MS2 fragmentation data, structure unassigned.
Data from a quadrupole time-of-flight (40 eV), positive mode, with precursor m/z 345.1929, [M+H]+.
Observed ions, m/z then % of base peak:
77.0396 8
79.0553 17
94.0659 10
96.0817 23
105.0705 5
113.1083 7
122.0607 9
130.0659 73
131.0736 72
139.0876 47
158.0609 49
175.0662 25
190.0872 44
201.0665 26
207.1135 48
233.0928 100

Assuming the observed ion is [M+H]+, M is 345.1929 - 1.0073 = 344.1856 Da.
There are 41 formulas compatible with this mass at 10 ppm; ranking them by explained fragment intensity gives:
C18H24N4O3 +2.3 ppm, 91%
C12H25N8O2P +5.3 ppm, 87%
C11H21FN10O2 +6.8 ppm, 78%
Preferred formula C18H24N4O3 -- +2.3 ppm, RDBE 9, strongest fragment support.
Diagnostic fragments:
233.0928 C12H13N2O3+, loss of C6H12N2
207.1135 C11H15N2O2+, loss of C7H10N2O
201.0665 C11H9N2O2+, loss of C7H16N2O
190.0872 C11H12NO2+, loss of C7H13N3O
158.0609 C10H8NO+, loss of C8H17N3O2
139.0876 C7H11N2O+, loss of C11H14N2O2
131.0736 C9H9N+, loss of C9H16N3O3
130.0659 C9H8N+, loss of C9H17N3O3
96.0817 C6H10N+, loss of C12H15N3O3
Here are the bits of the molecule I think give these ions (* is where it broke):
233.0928 *C(=O)NCc1ccc(C(=O)OC)c(C2CC2)n1
207.1135 *NCc1ccc(C(=O)OC)c(C2CC2)n1
201.0665 *C(=O)NCc1ccc(C(*)=O)c(C2CC2)n1
190.0872 *Cc1ccc(C(=O)OC)c(C2CC2)n1
With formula C18H24N4O3, the structure that explains the spectrum is COC(=O)c1ccc(CNC(=O)NCC23CC(CN2)C3)nc1C1CC1.
